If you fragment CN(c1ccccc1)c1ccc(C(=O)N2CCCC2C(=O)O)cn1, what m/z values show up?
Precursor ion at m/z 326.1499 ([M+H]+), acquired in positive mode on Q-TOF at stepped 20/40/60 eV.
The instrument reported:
**>30%** 326.152 [C18H20N3O3+]
**5-30%** 169.077 [C11H9N2+],183.092 [C12H11N2+],197.071 [C12H9N2O+],211.088 [C13H11N2O+],213.098,282.161 [C17H20N3O+],298.156 [C17H20N3O2+]
